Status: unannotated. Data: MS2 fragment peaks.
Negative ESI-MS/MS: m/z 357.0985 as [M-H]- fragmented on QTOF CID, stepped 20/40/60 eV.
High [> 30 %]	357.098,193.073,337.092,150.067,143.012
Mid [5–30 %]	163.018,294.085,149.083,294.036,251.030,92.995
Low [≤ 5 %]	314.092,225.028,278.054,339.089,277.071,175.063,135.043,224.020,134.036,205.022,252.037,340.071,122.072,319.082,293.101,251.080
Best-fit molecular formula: C15H14F4N4O2. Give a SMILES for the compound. CC(C)c1n[nH]c(C(N)=O)c1NC(=O)c1cc(C(F)(F)F)ccc1F.
